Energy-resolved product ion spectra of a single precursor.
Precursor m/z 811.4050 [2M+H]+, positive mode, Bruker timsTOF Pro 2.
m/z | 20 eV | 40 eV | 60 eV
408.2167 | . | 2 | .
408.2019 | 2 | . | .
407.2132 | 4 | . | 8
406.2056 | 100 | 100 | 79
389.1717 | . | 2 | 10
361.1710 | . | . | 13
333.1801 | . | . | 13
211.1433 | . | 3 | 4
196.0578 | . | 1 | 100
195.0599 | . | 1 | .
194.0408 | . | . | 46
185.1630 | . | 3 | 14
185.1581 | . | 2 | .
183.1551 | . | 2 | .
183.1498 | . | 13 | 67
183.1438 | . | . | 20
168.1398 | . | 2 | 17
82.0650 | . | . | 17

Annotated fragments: 183.1498 C10H19N2O+; 168.1398 C10H18NO+; 82.0650 C5H8N+
Which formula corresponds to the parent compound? C20H25F2N5O2
Compound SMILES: Cc1c(C(=O)N2CCC(C3OCCCC3N)CC2)nnn1-c1ccc(F)c(F)c1
